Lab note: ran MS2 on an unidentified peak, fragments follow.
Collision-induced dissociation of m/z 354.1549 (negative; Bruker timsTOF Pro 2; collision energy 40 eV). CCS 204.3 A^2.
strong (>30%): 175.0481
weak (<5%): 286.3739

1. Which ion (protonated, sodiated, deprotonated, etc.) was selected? [M-H]-
2. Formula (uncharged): C16H20F3N5O
3. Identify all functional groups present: alcohol; pyridine; trifluoromethyl
4. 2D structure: Cc1cc(C(F)(F)F)cc(NCC2CC(c3nnc(C)[nH]3)CC2O)n1
